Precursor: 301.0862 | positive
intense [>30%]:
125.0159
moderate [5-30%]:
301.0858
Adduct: [M+H]+
Neutral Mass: 300.0778
Candidate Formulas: C12H13F5O3 (+1.5 ppm), C15H13ClN4O (+3.8 ppm), C10H18FO7P (+5.0 ppm), C15H12F4O2 (+5.3 ppm), C16H8N6O (+9.9 ppm); 57 CHNOPSFCl formulas within 10 ppm
Formula: C15H13ClN4O
Fragments: 125.0159 C7H6Cl+
Smiles: C=CCn1cnc2c(cnn2Cc2ccc(Cl)cc2)c1=O
Instrument: Bruker timsTOF Pro 2
Collision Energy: 20 eV
